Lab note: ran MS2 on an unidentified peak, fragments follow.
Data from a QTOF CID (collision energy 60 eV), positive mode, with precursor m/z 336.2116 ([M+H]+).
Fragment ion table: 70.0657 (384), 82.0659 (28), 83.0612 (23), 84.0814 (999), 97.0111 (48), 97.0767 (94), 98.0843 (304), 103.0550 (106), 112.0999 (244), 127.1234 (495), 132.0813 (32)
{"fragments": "127.1234 C7H15N2+; 112.0999 C6H12N2+; 98.0843 C5H10N2+; 84.0814 C5H10N+; 70.0657 C4H8N+", "formula": "C18H29N3OS", "groups": "amide; tertiary amine; piperazine; thiophene", "smiles": "CC(C(=O)NCC1(c2cccs2)CCCC1)N1CCN(C)CC1"}
